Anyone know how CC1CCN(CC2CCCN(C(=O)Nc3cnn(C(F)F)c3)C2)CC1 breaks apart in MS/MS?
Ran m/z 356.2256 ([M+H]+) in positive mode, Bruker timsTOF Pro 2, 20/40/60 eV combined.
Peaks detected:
MAJOR, 30-100%	112.113 [C7H14N+] 356.227 [C17H28F2N5O+]
MODERATE, 5-30%	98.097 [C6H12N+] 197.202 [C12H25N2+] 223.181 [C13H23N2O+] 257.121 [C11H15F2N4O+]
MINOR, 0-5%	70.065 [C4H8N+] 124.076 [C7H10NO+]
